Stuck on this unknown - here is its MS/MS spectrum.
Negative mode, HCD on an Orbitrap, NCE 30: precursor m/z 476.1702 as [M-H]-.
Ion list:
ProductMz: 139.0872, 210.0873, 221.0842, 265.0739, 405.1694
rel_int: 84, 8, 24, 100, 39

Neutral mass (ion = [M-H]-): 476.1702 + 1.0073 = 477.1775 Da.
Accurate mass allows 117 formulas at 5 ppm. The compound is C22H28ClN5O5 (-0.9 ppm, 11 rings plus double bonds).
Assigned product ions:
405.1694 C20H26ClN4O3-, loss of C2HNO2
221.0842 C12H14ClN2-, loss of C10H13N3O5
139.0872 C7H11N2O-, loss of C15H16ClN3O4
Structural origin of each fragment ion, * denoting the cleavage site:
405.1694 *CC(*)NC(=O)C1CCCN1C(=O)C(NC(=O)c1ccc(N)c(Cl)c1)C(C)(C)C
Formula C22H28ClN5O5 - structure CC(C)(C)C(NC(=O)c1ccc(N)c(Cl)c1)C(=O)N1CCCC1C(=O)NC(C#N)CC(=O)O.
What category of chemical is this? Peptidomimetics / Hybrid peptides
